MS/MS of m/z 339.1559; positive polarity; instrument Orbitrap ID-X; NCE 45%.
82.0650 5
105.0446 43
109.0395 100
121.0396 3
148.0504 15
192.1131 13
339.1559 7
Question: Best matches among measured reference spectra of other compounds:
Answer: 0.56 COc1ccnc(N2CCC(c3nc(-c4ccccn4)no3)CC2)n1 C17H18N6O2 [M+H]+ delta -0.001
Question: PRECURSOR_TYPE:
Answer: [M+H]+
Question: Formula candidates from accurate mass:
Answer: C17H18N6O2 (-1.5 ppm), C19H21F3O2 (-2.2 ppm), C14H24F6S (-4.9 ppm), C15H31O2PS2 (-5.0 ppm); 28 CHNOPSFCl formulas within 5 ppm
Question: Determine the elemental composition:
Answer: C17H18N6O2
Question: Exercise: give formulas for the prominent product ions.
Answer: 148.0504 C7H6N3O+, 109.0395 C5H5N2O+, 105.0446 C6H5N2+
Question: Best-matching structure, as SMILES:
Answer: Cn1nccc1C(=O)N1CCCCC1c1nc(-c2ccncc2)no1
Question: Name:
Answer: 4-{5-[1-(1-METHYL-1H-PYRAZOLE-5-CARBONYL)PIPERIDIN-2-YL]-1,2,4-OXADIAZOL-3-YL}PYRIDINE
